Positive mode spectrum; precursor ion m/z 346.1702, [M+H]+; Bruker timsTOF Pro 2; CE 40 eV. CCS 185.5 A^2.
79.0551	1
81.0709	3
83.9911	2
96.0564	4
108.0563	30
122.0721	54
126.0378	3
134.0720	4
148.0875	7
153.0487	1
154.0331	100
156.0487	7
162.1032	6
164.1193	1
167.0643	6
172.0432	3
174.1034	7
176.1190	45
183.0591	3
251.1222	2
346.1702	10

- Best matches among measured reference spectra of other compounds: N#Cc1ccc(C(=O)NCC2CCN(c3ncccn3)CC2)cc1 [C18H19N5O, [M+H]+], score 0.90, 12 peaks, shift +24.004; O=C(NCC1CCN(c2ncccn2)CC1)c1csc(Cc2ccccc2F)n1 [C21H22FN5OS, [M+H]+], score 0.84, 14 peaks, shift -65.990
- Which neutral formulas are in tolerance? C18H29Cl2NO (+0.9 ppm), C17H23N5OS (+1.7 ppm), C14H30ClFNO3P (-1.9 ppm), C14H27N5OS2 (-8.1 ppm), C13H25F2NO7 (+8.7 ppm); 45 CHNOPSFCl formulas within 10 ppm
- What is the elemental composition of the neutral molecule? C17H23N5OS
- Substructure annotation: amide, piperidine, thiazole, pyrimidine
- What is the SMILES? CC(C)c1nc(C(=O)NCC2CCCN(c3ncccn3)C2)cs1
